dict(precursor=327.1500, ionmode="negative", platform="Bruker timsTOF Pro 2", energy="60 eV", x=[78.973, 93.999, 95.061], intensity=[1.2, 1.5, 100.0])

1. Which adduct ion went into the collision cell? [M-H]-
2. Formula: C14H24N4O3S
3. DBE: 5
4. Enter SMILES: Cc1cc(C)n(C2CCCN(C(=O)CCNS(C)(=O)=O)C2)n1
